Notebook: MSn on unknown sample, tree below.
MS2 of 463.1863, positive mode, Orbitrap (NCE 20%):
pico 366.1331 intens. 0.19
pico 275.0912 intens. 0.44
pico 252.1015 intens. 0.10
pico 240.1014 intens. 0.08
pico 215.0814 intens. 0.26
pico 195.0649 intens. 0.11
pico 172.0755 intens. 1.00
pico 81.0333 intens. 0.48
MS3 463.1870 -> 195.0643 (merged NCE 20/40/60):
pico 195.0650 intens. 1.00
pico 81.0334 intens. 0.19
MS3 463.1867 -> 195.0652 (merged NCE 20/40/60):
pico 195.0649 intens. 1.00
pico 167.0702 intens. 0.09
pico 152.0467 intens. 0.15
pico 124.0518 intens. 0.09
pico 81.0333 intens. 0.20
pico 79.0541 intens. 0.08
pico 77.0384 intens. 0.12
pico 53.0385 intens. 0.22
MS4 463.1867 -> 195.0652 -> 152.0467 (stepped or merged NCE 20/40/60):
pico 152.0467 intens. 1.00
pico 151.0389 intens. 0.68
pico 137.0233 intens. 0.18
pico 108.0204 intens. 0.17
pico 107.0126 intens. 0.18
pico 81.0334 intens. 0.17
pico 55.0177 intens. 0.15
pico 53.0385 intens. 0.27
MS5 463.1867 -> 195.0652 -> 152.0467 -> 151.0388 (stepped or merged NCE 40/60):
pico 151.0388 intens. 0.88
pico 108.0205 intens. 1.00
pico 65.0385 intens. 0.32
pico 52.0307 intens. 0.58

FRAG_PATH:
C26H27N2O6+ -(C16H16N2O2)-> C10H11O4+ -(C2H3O)-> C8H8O3+ -(H)-> C8H7O3+
adduct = [M+H]+
formula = C26H26N2O6
name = N-(2-furylmethyl)-N-[(2-hydroxy-7-methyl-3-quinolinyl)methyl]-3,4,5-trimethoxybenzamide
smiles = COc1cc(C(=O)N(Cc2ccco2)Cc2cc3ccc(C)cc3[nH]c2=O)cc(OC)c1OC
